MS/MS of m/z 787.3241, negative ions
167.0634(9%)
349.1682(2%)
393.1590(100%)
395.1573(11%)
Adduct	[2M-H]-
Formula	C20H27ClN2O4
Fragments	393.1590 C20H26ClN2O4-; 167.0634 C10H12Cl-
Rdbe	8
Smiles	CC(C)C(C(=O)NC1CCN(C(C(=O)O)C(C)C)C1=O)c1cccc(Cl)c1
Name	2-{3-[2-(3-chlorophenyl)-3-methylbutanamido]-2-oxopyrrolidin-1-yl}-3-methylbutanoic acid
Instrument	Bruker timsTOF Pro 2
Collision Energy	stepped 20/40/60 eV
Ccs	272.3
